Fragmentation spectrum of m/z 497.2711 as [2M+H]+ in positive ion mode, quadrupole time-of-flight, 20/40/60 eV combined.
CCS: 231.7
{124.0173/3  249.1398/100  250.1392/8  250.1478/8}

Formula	C14H17FN2O
Fragments	249.1398 C14H18FN2O+
Groups	amide; pyridine; pyrrolidine; aryl fluoride
Smiles	C1C2CCCCC2CN1C(=O)c1ccncc1F
